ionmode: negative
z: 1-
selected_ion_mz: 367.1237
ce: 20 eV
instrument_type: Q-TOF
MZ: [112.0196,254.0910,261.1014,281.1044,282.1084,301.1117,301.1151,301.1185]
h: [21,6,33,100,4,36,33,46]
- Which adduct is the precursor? [M+HCOO]-
- Formula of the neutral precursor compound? C12H17F3N4O3
- Groups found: amide; lactam; tertiary amine; piperazine; pyrrolidine; trifluoromethyl
- Candidate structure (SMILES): NC(=O)C1CN(CC(=O)N2CCNC(=O)C2)CC1C(F)(F)F
